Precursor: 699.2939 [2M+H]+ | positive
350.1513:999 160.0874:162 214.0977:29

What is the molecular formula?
C20H19N3O3
Structure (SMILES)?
[nH]1cnc(-c2ccc(NC(=O)C3COc4cc(OC)ccc4C3)cc2)c1
MS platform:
Bruker timsTOF Pro 2
CE:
20/40/60 eV combined
CCS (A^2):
262.2
